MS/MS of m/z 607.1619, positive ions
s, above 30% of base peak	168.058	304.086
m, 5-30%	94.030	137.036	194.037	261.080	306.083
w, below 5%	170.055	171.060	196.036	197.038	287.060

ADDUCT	[2M+H]+
FORMULA	C15H14ClN3O2
FRAGMENTS	194.037 C10H9ClNO+, 168.058 C9H11ClN+, 94.030 C5H4NO+
GROUPS	amide, benzene ring, aryl chloride
SMILES	NC(=O)c1c[nH]c(C(=O)N2CCc3c(Cl)cccc3C2)c1
NAME	5-(5-chloro-1,2,3,4-tetrahydroisoquinoline-2-carbonyl)-1H-pyrrole-3-carboxamide
INSTRUMENT	Bruker timsTOF Pro 2
COLLISION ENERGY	40 eV
CCS	226.5
